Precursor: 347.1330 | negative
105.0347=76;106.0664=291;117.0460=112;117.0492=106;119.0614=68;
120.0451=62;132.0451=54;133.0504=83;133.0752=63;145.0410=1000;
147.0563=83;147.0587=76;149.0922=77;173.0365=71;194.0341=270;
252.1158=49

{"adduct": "[M-H]-", "formula": "C17H18F2N4O2", "smiles": "CC(C)Cn1ncc(C(=O)Nc2cccc3c2C(=O)NC3)c1C(F)F", "instrument": "Bruker timsTOF Pro 2", "collision_energy": "60 eV", "ccs": "182.2"}
